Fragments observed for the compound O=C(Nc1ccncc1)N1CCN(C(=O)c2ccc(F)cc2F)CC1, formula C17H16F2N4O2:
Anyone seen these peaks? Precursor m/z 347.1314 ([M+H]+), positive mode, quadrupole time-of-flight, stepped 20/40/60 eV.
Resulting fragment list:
96.0446: 22 = C5H6NO+
113.0201: 25 = C6H3F2+
121.0400: 1000 = C6H5N2O+
141.0153: 148 = C7H3F2O+
227.0997: 84 = C11H13F2N2O+
347.1322: 197 = C17H17F2N4O2+
